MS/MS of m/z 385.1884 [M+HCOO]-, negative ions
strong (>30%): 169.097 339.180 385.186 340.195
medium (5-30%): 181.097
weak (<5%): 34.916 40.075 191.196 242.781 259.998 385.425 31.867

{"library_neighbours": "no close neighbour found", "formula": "C19H24N4O2", "groups": "urea; benzene ring; pyrazole", "smiles": "O=C(NCCc1ccc(-n2cccn2)cc1)NC1CCOC1C1CC1", "instrument": "Bruker timsTOF Pro 2", "collision_energy": "20 eV", "ccs": "273.2"}
